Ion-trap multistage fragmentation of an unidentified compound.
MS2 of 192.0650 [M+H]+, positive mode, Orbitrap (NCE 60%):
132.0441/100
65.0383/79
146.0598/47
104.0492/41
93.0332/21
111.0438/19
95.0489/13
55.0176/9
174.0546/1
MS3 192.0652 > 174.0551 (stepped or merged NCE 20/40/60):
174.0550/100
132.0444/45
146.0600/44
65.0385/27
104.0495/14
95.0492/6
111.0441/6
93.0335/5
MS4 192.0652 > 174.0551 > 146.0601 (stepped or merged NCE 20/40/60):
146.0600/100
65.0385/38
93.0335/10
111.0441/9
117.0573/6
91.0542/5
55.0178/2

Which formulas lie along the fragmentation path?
C10H10NO3+ -(H2O)-> C10H8NO2+ -(CO)-> C9H8NO+
Formula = C10H9NO3
Smiles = O=C(O)CCc1nc2ccccc2o1
